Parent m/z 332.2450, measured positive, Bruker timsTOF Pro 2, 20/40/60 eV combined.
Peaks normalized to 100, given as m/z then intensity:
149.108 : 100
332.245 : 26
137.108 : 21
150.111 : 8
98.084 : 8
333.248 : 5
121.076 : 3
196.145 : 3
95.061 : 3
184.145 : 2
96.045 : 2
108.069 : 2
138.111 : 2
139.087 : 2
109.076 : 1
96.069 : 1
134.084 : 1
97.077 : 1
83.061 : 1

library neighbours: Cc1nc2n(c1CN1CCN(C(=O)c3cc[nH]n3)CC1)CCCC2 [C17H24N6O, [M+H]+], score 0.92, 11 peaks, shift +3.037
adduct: [M+H]+
neutral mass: 331.2372
formula: C18H29N5O
rdbe: 7
name: 1-methyl-3-[4-({2-methyl-5H,6H,7H,8H-imidazo[1,2-a]pyridin-3-yl}methyl)piperazin-1-yl]pyrrolidin-2-one
smiles: Cc1nc2n(c1CN1CCN(C3CCN(C)C3=O)CC1)CCCC2
